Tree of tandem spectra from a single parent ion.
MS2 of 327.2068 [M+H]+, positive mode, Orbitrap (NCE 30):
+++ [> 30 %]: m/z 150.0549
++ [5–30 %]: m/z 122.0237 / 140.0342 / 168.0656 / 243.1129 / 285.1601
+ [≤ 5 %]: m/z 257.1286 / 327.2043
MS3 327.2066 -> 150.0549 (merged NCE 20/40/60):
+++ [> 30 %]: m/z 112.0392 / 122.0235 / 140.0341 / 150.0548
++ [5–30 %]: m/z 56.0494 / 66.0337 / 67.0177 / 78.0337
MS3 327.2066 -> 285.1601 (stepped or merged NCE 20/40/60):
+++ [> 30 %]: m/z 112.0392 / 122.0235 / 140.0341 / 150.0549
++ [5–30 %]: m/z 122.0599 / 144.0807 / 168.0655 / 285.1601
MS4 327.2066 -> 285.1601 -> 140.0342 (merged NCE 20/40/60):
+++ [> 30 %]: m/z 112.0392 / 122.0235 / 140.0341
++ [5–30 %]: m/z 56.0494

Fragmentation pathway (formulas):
C20H27N2O2+ -(C12H19N)-> C8H8NO2+
C20H27N2O2+ -(C3H6)-> C17H21N2O2+
Question: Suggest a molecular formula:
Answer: C20H26N2O2
Question: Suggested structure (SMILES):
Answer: CCOc1ncccc1C(=O)Nc1c(C(C)C)cccc1C(C)C
